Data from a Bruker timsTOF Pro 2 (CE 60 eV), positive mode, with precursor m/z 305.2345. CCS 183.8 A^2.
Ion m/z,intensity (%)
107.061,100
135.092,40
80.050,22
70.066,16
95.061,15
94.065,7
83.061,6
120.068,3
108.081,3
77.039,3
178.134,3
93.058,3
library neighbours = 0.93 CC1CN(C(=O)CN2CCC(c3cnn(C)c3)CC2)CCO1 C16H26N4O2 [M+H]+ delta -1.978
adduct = [M+H]+
candidate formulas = C14H29FN4O2 (-0.8 ppm), C17H28N4O (+3.0 ppm), C17H36S2 (+4.5 ppm); 8 CHNOPSFCl formulas within 10 ppm
formula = C17H28N4O
precursor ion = C17H29N4O+
fragments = 135.092 C8H11N2+; 107.061 C6H7N2+; 80.050 C5H6N+
groups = amide; tertiary amine; piperidine; pyrazole
smiles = Cc1n[nH]cc1C1CCN(CC(=O)N2CCCCC2C)CC1
